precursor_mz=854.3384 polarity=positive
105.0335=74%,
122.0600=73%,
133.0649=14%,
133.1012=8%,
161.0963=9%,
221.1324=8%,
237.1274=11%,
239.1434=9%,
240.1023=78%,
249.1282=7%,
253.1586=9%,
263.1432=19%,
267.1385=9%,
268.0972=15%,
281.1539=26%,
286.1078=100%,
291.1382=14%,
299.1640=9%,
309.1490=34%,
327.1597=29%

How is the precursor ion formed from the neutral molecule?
[M+H]+
Formula:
C47H51NO14
Product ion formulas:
286.1078 C16H16NO4+; 268.0972 C16H14NO3+; 240.1023 C15H14NO2+; 122.0600 C7H8NO+; 105.0335 C7H5O+
Diagnostic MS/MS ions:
105.0335 = benzoyl
To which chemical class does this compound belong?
Lipids and lipid-like molecules > Prenol lipids > Diterpenoids
What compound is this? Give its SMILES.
CC(=O)OC1C(=O)C2(C)C(O)CC3OCC3(OC(C)=O)C2C(OC(=O)c2ccccc2)C2(O)CC(OC(=O)C(O)C(NC(=O)c3ccccc3)c3ccccc3)C(C)=C1C2(C)C
Note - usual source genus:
Taxus
MS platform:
Orbitrap ID-X
CE:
NCE 20%
